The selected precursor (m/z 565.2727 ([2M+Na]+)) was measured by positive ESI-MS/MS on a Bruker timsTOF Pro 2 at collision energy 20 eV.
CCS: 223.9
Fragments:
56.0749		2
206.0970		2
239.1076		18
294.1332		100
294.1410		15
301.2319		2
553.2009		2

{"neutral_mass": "271.1420", "formula": "C13H21NO5"}
